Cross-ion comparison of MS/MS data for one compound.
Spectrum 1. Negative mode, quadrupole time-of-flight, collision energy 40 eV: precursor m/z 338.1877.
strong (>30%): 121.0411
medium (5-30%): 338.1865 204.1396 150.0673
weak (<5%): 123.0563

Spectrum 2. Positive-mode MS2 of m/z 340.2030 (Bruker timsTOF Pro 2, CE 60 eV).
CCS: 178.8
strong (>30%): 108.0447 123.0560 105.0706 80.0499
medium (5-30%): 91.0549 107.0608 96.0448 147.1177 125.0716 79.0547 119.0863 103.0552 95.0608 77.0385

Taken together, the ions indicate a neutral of 339.1950 from 338.1877 as [M-H]-; 339.1957 from 340.2030 as [M+H]+.
Formula: C20H25N3O2
Fragments: from the [M-H]- precursor, 204.1396 C13H18NO-; 150.0673 C7H8N3O-; 121.0411 C6H5N2O-
Smiles: [nH]1cnc2c(c1=O)CN(C(=O)CCc1ccc(CC(C)C)cc1)CC2
